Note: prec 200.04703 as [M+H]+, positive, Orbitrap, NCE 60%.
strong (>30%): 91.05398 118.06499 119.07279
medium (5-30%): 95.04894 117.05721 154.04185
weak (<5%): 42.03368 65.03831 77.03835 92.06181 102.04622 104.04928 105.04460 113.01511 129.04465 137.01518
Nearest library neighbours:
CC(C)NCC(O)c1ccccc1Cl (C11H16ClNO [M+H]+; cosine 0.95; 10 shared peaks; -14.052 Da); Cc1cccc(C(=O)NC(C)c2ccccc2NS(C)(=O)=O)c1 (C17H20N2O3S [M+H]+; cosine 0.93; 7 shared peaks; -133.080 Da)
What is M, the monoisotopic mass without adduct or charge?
199.0400
Assigned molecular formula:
C9H10ClNO2
What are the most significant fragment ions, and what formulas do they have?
154.04185 C8H9ClN+, 119.07279 C8H9N+, 118.06499 C8H8N+, 117.05721 C8H7N+, 102.04622 C8H6+, 91.05398 C7H7+
Can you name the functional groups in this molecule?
carboxylic acid; primary amine; benzene ring; aryl chloride
Suggested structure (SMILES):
NC(Cc1ccccc1Cl)C(=O)O
